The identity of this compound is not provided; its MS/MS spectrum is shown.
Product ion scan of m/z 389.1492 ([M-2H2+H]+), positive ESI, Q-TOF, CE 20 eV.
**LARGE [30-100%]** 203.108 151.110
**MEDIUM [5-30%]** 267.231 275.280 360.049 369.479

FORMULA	C23H24N2O4
SMILES	N#Cc1ccccc1OCC(=O)NCC1(c2ccc3c(c2)OCCO3)CCCC1
